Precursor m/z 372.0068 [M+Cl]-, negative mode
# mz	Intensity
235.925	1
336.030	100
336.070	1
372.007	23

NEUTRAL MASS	337.0385
FORMULA	C15H13Cl2N3O2
SMILES	O=C(NCCNC(=O)c1ccc(Cl)c(Cl)c1)c1ccncc1
INSTRUMENT	Orbitrap ID-X
COLLISION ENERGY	NCE 15%
